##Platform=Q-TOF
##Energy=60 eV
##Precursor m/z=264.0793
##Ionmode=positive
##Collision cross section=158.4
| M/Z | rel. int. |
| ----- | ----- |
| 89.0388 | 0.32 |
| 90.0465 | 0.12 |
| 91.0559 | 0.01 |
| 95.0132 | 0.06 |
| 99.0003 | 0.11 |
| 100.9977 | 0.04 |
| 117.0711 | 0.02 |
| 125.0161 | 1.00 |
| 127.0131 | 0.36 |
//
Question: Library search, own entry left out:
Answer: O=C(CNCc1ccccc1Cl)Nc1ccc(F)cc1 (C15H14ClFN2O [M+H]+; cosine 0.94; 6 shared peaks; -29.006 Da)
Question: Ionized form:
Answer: [M+H]+
Question: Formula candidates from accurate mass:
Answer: C10H15FNO4P (-0.9 ppm), C9H11F2N3O4 (+1.0 ppm), C14H14ClNO2 (+2.7 ppm), C7H16F2NO5P (-5.3 ppm), C8H16ClF2NO4 (-6.0 ppm); 31 CHNOPSFCl formulas within 10 ppm
Question: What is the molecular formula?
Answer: C14H14ClNO2
Question: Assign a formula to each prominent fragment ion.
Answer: 125.0161 C7H6Cl+, 90.0465 C7H6+, 89.0388 C7H5+
Question: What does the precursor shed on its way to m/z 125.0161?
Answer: C7H9NO2
Question: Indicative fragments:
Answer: 125.0161 = chlorobenzyl
Question: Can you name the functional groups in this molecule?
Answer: amide, benzene ring, furan, aryl chloride
Question: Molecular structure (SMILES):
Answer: CCC(NC(=O)c1ccoc1)c1ccc(Cl)cc1
